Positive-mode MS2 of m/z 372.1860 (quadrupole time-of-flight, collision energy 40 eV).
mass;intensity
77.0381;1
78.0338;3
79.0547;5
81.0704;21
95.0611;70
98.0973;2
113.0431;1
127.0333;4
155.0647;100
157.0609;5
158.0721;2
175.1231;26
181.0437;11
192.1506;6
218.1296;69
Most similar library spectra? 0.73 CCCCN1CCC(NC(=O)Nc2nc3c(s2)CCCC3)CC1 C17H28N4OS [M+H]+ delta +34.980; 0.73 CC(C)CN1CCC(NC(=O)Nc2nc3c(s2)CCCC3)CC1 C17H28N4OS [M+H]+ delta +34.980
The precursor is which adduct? [M+H]+
Neutral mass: 371.1780
Formulas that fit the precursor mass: C19H25N5OS (+2.0 ppm), C13H27F2N5O3S (-4.2 ppm), C16H23F2N5O3 (+4.9 ppm), C8H22F5N9O2 (-7.9 ppm); 56 CHNOPSFCl formulas within 10 ppm
Formula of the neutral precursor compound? C19H25N5OS
Anyone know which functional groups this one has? urea, pyridine, thiazole
Give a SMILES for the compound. O=C(Nc1nc2c(s1)CCCC2)NC1CCC(Nc2ccccn2)CC1
